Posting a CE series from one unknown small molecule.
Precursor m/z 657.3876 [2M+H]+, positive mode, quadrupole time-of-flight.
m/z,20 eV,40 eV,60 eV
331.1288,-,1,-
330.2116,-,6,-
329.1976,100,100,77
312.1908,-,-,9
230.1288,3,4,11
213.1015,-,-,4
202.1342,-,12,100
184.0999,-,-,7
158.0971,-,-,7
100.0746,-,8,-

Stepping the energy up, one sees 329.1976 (C18H25N4O2+) lose its lead to 202.1342 (C12H16N3+).
Q: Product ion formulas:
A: 329.1976 C18H25N4O2+; 230.1288 C13H16N3O+; 202.1342 C12H16N3+
Q: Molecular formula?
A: C18H24N4O2
Q: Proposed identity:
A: (2R,4R)-N-[1-(2,5-dimethylphenyl)-5-methyl-1H-pyrazol-4-yl]-4-methoxypyrrolidine-2-carboxamide
Q: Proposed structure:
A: COC1CNC(C(=O)Nc2cnn(-c3cc(C)ccc3C)c2C)C1
